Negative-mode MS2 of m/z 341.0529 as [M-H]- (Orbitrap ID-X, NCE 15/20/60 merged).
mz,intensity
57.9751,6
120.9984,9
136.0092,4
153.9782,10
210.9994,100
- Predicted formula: C16H14N4OS2
- What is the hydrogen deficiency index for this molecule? 12
- Candidate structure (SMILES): Cc1cc2c(=O)n(C)c(SCc3nc4ccccc4[nH]3)nc2s1
